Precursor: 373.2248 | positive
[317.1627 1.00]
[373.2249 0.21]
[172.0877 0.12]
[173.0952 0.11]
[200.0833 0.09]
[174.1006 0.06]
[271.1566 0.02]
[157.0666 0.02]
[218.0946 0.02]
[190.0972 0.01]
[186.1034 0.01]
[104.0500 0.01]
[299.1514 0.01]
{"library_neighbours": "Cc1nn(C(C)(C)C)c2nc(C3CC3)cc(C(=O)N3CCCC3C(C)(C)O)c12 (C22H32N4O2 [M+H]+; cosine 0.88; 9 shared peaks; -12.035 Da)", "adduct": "[M+H]+", "neutral_mass": "372.2161", "formula": "C20H28N4O3", "fragments": "317.1627 C16H21N4O3+, 200.0833 C11H10N3O+, 174.1006 C10H12N3+, 172.0877 C10H10N3+", "smiles": "c12nc(C3CC3)cc(C(=O)N3CC(O)CC3CO)c1c(C)nn2C(C)(C)C", "instrument": "Bruker timsTOF Pro 2", "collision_energy": "20/40/60 eV combined"}
